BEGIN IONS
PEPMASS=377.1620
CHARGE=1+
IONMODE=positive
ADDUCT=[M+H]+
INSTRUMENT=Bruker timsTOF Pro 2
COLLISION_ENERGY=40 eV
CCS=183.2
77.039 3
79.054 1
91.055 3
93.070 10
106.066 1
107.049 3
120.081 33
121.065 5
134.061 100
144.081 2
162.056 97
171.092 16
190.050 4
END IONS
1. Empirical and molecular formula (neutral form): C21H20N4O3
2. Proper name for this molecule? 2-(3-oxo-3,4-dihydro-2H-1,4-benzoxazin-4-yl)-N-({2-[(1H-pyrazol-1-yl)methyl]phenyl}methyl)acetamide
3. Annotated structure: O=C(CN1C(=O)COc2ccccc21)NCc1ccccc1Cn1cccn1
